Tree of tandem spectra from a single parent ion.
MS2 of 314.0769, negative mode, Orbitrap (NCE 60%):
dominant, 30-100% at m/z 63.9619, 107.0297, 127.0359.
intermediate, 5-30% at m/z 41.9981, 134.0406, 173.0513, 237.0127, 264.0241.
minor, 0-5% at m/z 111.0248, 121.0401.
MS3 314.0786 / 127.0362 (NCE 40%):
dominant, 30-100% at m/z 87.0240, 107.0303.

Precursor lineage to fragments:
C13H14F2N3O2S-, minus C6H9N3O2S gives C7H5F2-
{"adduct": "[M-H]-", "formula": "C13H15F2N3O2S", "smiles": "CCc1nn(C)cc1NS(=O)(=O)c1cc(C)c(F)cc1F"}
